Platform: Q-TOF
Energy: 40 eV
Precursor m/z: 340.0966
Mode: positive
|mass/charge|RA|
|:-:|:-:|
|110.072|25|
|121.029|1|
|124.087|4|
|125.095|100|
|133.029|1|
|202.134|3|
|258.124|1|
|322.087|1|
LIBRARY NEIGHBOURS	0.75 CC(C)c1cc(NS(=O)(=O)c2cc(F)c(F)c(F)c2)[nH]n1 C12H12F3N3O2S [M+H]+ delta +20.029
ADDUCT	[M+H]+
CANDIDATE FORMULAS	C12H11F2N7O3 (+0.5 ppm), C14H17N3O5S (+1.3 ppm), C16H18ClNO5 (+5.8 ppm), C20H10FN5 (-8.0 ppm), C9H21ClF2N3O4P (-9.7 ppm); 86 CHNOPSFCl formulas within 10 ppm
FORMULA	C14H17N3O5S
FRAGMENTS	124.087 C6H10N3+; 110.072 C5H8N3+
SMILES	CCc1cc(NS(=O)(=O)c2cc(C)cc(C(=O)O)c2O)nn1C
